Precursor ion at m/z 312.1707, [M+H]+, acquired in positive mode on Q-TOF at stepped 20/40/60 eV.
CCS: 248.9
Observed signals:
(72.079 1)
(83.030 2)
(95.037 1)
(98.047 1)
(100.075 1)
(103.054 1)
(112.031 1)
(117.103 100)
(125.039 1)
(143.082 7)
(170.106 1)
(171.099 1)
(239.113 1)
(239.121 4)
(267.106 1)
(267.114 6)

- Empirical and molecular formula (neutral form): C15H22FN3O3
- What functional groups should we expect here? amide, urea, benzene ring, aryl fluoride
- Annotated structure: CCNC(=O)C(C)NC(=O)NC(C)COc1ccc(F)cc1
